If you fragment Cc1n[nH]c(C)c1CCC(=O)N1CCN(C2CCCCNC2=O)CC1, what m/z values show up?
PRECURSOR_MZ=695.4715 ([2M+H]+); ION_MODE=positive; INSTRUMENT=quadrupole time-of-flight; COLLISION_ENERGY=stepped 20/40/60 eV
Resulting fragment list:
84.081 | 4 C5H10N+; 198.161 | 10 C10H20N3O+; 237.172 | 7 C12H21N4O+; 348.240 | 100 C18H30N5O2+
Collision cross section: 256.5
